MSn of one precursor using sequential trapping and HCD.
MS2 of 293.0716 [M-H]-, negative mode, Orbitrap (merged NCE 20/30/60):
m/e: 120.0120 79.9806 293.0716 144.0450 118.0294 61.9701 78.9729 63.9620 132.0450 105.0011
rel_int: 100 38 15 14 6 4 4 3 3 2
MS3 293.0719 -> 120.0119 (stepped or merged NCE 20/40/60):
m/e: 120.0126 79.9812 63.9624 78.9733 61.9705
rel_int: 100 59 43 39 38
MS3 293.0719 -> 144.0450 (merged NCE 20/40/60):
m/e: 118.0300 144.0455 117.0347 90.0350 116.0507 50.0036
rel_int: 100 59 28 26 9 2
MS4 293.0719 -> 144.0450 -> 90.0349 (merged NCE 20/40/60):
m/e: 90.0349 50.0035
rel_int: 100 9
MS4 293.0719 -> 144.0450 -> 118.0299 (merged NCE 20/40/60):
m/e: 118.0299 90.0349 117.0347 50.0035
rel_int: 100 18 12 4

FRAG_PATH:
C12H13N4O3S- -(C9H7N3O)-> C3H6NO2S-
Formula	C12H14N4O3S
Smiles	O=S(=O)(NCc1cn(-c2ccc(O)cc2)nn1)C1CC1
